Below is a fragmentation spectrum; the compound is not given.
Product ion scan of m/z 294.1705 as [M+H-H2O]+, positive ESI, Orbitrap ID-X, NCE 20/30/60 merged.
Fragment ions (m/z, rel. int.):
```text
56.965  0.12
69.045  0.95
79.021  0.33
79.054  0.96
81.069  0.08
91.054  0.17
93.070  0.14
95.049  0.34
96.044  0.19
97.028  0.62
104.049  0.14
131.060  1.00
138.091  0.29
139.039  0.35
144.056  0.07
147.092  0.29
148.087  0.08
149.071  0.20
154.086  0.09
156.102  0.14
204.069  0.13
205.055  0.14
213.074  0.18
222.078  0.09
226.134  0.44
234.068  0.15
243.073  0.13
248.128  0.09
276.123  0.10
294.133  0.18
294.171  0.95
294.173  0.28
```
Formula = C17H21N5O
Smiles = OC1CC(Cn2cccn2)CC1NCc1cc2ccccn2n1
Name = rac-(1R,2R)-4-[(1H-pyrazol-1-yl)methyl]-2-[({pyrazolo[1,5-a]pyridin-2-yl}methyl)amino]cyclopentan-1-ol
